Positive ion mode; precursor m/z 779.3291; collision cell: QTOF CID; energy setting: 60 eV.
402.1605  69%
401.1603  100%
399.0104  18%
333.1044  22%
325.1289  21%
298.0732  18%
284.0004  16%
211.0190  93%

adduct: [2M+Na]+
neutral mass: 378.1710
formula: C20H27ClN2O3
precursor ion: C40H54Cl2N4NaO6+
fragments: 401.1603 C20H27ClN2NaO3+
rdbe: 8
smiles: c1cc(Cl)ccc1C(=O)N(CC)C1CCN(C(=O)C(C)OCC2CC2)C1
